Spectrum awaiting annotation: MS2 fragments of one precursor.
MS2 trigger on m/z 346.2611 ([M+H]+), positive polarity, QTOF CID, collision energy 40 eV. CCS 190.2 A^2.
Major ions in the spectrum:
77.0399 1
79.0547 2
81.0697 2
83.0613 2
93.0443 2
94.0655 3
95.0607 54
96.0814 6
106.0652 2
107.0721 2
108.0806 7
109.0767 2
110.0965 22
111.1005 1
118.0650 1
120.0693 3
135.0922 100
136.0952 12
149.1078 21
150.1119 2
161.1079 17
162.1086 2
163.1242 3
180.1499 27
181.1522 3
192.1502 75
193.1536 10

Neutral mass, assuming [M+H]+: 346.2611 - 1.0073 = 345.2538 Da.
Against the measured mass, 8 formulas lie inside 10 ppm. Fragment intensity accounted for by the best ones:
C16H32FN5O2 -0.5 ppm, 42%
C17H36N3O2P -2.0 ppm, 35%
C19H31N5O +2.8 ppm, 92%
C18H35NO5 +6.7 ppm, 15%
C16H35N5OS -7.0 ppm, 34%
Top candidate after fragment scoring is C19H31N5O at +2.8 ppm with RDBE 7.
Top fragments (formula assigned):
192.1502 C11H18N3+, loss of C8H14N2O
180.1499 C10H18N3+, loss of C9H14N2O
161.1079 C10H13N2+, loss of C9H19N3O
149.1078 C9H13N2+, loss of C10H19N3O
135.0922 C8H11N2+, loss of C11H21N3O
110.0965 C7H12N+, loss of C12H20N4O
95.0607 C5H7N2+, loss of C14H25N3O
Give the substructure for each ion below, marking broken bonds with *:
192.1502 *CC1CCCN(C)C1c1cnn(C)c1
180.1499 *C1CCCN(C)C1c1cnn(C)c1
110.0965 *CC1CCCN(C)C1*
95.0607 *C(*)c1cnn(C)c1
Formula C19H31N5O - structure C(C1CCCN(C)C1c1cnn(C)c1)N(C)C(=O)NC1C=CCCC1.
